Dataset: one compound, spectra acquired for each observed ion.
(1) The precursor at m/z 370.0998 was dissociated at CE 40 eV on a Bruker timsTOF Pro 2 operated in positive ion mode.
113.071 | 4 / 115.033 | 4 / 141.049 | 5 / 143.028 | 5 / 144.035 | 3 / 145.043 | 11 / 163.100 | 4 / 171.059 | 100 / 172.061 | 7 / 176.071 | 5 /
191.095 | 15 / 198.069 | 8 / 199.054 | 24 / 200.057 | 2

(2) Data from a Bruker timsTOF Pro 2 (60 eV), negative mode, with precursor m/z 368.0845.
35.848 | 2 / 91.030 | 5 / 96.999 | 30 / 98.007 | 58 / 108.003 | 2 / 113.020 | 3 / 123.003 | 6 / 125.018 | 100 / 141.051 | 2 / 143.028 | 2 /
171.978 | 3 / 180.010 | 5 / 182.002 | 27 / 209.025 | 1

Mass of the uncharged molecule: 369.0925 from 370.0998 as [M+H]+, 369.0918 from 368.0845 as [M-H]-.
Question: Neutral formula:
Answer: C16H20ClN3O3S
Question: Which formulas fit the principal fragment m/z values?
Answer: from the [M+H]+ precursor, 198.069 C8H12N3OS+, 171.059 C7H11N2OS+, 145.043 C5H9N2OS+, 143.028 C5H7N2OS+, 141.049 C6H9N2S+
Question: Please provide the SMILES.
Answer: C(=O)(Nc1cc(C)c(Cl)cc1OC)C(C)Sc1ncc(CO)n1C
